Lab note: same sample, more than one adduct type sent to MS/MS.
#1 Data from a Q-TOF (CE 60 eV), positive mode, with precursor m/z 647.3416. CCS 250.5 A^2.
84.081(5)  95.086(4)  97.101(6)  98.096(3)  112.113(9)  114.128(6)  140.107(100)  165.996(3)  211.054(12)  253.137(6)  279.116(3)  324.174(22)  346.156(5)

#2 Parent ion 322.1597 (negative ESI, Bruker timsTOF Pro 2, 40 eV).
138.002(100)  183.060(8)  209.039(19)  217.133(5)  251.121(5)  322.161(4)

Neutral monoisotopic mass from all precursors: 323.1672 from 647.3416 as [2M+H]+; 323.1670 from 322.1597 as [M-H]-.
Question: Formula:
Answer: C16H25N3O2S
Question: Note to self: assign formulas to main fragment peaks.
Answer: from the [2M+H]+ precursor, 324.174 C16H26N3O2S+, 211.054 C9H11N2O2S+, 140.107 C8H14NO+, 114.128 C7H16N+, 112.113 C7H14N+
Question: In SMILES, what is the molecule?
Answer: CCNC(=O)c1cc(NC(=O)N2CCCCCCC2)c(C)s1
